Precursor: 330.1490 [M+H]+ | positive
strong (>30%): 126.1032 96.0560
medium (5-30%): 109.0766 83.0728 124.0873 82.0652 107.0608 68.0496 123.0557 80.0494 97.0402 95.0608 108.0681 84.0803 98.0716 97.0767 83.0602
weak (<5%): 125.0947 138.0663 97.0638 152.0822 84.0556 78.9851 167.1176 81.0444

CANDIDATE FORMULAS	C14H21ClFN5O (-0.4 ppm), C14H23N3O4S (+2.4 ppm), C19H23NO2S (-9.8 ppm); 48 CHNOPSFCl formulas within 10 ppm
FORMULA	C14H23N3O4S
FRAGMENTS	126.1032 C6H12N3+; 124.0873 C6H10N3+; 123.0557 C6H7N2O+; 109.0766 C6H9N2+; 107.0608 C6H7N2+; 83.0728 C5H9N+; 82.0652 C5H8N+; 68.0496 C4H6N+
SMILES	CC(C)c1nc(C2CCCN(C(=O)C(C)S(C)(=O)=O)C2)no1
NAME	2-methanesulfonyl-1-{3-[5-(propan-2-yl)-1,2,4-oxadiazol-3-yl]piperidin-1-yl}propan-1-one
INSTRUMENT	Bruker timsTOF Pro 2
COLLISION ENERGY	60 eV
CCS	167.1
